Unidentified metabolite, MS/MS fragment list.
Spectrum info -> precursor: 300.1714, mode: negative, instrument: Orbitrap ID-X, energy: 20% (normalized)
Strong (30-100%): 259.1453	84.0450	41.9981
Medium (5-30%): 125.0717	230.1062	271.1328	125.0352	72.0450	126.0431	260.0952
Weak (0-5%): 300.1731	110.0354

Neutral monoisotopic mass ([M-H]-): 300.1714 + 1.0073 = 301.1787 Da
Filtering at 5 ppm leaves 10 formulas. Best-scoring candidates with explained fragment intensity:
C17H23N3O2 -1.2 ppm, 98%
C8H25FN7O2P -1.5 ppm, 81%
C9H25ClFN7O -2.1 ppm, 55%
C10H20FN9O +4.0 ppm, 47%
C14H24FN3O3 -5.0 ppm, 93%
Formula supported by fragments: C17H23N3O2, -1.2 ppm, RDBE 8.
Product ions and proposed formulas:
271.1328 C15H17N3O2-, loss of C2H5
126.0431 C5H6N2O2-, loss of C12H16N
125.0717 C6H9N2O-, loss of C11H13NO
125.0352 C5H5N2O2-, loss of C12H17N
84.0450 C4H6NO-, loss of C13H16N2O
72.0450 C3H6NO-, loss of C14H16N2O
41.9981 CNO-, loss of C16H22N2O; cyanate
In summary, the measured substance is CCc1onc(C)c1NC(=O)NC(C)c1cc(C)cc(C)c1, of composition C17H23N3O2.
